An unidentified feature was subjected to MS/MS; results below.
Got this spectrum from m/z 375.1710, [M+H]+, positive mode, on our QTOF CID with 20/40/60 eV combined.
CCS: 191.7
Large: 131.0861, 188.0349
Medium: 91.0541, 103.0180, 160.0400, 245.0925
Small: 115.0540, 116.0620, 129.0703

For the [M+H]+ case the neutral comes to 375.1710 - 1.0073 = 374.1637 Da.
10 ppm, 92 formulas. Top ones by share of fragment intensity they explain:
C16H22N8OS 0.0 ppm, 100%
C18H25F3N2OS -0.7 ppm, 100%
C20H23FN2O4 -1.2 ppm, 100%
C23H22N2O3 +1.8 ppm, 100%
C18H23ClN6O +4.1 ppm, 100%
Tie-break: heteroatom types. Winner C23H22N2O3 (+1.8 ppm, RDBE 14); runner-up C16H22N8OS needs more element kinds.
Diagnostic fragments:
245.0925 C13H13N2O3+, loss of C10H10
188.0349 C10H6NO3+, loss of C13H17N
131.0861 C10H11+, loss of C13H12N2O3
103.0180 C7H3O+, loss of C16H20N2O2
91.0541 C7H7+, loss of C16H16N2O3; benzyl/tropylium
Fragment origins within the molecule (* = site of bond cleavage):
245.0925 *N(C(=O)c1ccc2c(c1)C(=O)N(C)C2=O)C1CC1
188.0349 *C(=O)c1ccc2c(c1)C(=O)N(C)C2=O
131.0861 *C1CCCc2ccccc21
91.0541 *Cc1ccccc1*
Compound: N-cyclopropyl-2-methyl-1,3-dioxo-N-(1,2,3,4-tetrahydronaphthalen-1-yl)-2,3-dihydro-1H-isoindole-5-carboxamide. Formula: C23H22N2O3. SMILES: CN1C(=O)c2ccc(C(=O)N(C3CC3)C3CCCc4ccccc43)cc2C1=O.
